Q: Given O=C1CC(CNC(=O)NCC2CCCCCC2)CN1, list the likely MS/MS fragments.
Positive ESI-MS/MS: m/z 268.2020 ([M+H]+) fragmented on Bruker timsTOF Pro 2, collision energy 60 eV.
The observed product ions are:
69.034 <158> C4H5O+ | 70.066 <73> C4H8N+ | 80.046 <32> | 80.049 <35> C5H6N+ | 81.032 <56> C5H5O+ | 81.073 <24> | 84.047 <44> | 98.060 <1000> C5H8NO+
CCS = 169.5
